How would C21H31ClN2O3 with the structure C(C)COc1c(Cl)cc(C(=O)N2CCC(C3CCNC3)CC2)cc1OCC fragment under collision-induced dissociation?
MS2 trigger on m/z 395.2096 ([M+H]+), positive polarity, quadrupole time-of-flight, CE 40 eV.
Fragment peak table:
m/z  rel. int. %
142.9901  2
170.9855  31
199.0168  100
241.0637  8
CCS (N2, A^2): 203.5
